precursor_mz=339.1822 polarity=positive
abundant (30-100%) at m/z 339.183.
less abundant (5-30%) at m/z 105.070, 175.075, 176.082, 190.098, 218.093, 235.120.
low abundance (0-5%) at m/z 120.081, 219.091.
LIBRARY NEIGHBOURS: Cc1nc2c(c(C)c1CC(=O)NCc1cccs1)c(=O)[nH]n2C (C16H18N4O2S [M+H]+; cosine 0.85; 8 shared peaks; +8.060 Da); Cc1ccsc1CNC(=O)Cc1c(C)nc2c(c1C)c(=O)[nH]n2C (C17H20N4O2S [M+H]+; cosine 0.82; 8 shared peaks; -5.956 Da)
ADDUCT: [M+H]+
NEUTRAL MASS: 338.1743
FORMULA: C19H22N4O2
FRAGMENTS: 235.120 C11H15N4O2+; 218.093 C11H12N3O2+; 190.098 C10H12N3O+; 176.082 C9H10N3O+; 105.070 C8H9+
SMILES: Cc1nc2c(c(C)c1CC(=O)NC(C)c1ccccc1)c(=O)[nH]n2C
INSTRUMENT: Bruker timsTOF Pro 2
COLLISION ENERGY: stepped 20/40/60 eV
CCS: 186.4
